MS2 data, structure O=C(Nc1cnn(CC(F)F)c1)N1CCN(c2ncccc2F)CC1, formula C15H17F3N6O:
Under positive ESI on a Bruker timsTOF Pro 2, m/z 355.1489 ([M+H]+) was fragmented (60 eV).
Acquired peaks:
139.067 = 100%
96.025 = 22% C5H3FN+
112.056 = 18%
119.061 = 11%
113.051 = 11% C5H6FN2+
166.079 = 9%
137.052 = 9%
165.083 = 5% C9H10FN2+
Collision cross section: 170.1
